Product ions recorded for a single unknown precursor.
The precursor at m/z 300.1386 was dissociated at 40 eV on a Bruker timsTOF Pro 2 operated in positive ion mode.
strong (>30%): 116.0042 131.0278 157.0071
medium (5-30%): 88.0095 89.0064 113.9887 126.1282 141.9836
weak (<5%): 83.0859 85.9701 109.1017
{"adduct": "[M+H]+", "formula": "C13H21N3O3S", "smiles": "C1CCC(C(O)CNC(=O)Nc2ncc(OC)s2)CC1", "name": "1-(2-cyclohexyl-2-hydroxyethyl)-3-(5-methoxy-1,3-thiazol-2-yl)urea"}
